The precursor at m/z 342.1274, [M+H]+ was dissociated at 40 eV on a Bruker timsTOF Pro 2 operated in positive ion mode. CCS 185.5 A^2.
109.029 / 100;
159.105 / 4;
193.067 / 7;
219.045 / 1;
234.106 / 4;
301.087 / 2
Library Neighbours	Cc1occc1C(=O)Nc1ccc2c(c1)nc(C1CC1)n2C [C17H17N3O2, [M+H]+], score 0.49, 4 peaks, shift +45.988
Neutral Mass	341.1198
Candidate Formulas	C13H22F2NO5P (-0.7 ppm), C18H19N3O2S (+1.0 ppm), C16H18F3N3S (+8.1 ppm); 64 CHNOPSFCl formulas within 10 ppm
Formula	C18H19N3O2S
Smiles	c1(-c2cc(C)n(CC=C)c2C)csc(NC(=O)c2ccoc2C)n1
